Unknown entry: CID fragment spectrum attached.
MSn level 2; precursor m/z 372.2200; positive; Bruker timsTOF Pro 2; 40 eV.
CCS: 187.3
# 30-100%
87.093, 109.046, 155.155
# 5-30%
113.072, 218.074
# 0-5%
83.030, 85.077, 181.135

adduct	[M+H]+
neutral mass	371.2121
precursor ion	C20H27FN5O+
diagnostic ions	109.046 = fluorobenzyl
formula	C20H26FN5O
groups	tertiary amine; urea; benzene ring; piperazine; pyrazole; aryl fluoride
smiles	O=C(Nc1ccnn1Cc1ccccc1F)N1CCN(C2CCCC2)CC1
